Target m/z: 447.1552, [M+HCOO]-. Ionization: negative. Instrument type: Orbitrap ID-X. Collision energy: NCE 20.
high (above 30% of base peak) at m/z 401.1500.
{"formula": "C19H23ClN6O2", "smiles": "Cn1c(CN2CCC(C3(C)NC(=O)NC3=O)CC2)nnc1-c1ccc(Cl)cc1"}
